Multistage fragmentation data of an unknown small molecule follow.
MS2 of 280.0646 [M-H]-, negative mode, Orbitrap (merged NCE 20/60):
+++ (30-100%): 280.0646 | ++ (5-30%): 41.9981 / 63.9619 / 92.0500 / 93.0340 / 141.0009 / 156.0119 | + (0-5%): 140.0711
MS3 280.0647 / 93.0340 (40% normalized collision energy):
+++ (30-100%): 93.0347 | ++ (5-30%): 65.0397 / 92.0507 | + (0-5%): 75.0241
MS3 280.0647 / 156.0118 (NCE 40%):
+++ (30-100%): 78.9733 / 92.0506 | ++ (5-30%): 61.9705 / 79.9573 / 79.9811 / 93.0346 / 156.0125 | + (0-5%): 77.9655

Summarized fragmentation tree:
C13H14NO4S-, minus C7H9NO3S gives C6H5O-
C13H14NO4S-, minus C7H8O2 gives C6H6NO2S-
What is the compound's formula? C13H15NO4S. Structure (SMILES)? O=C(NS(=O)(=O)c1ccccc1)C1CC2CCC1O2.
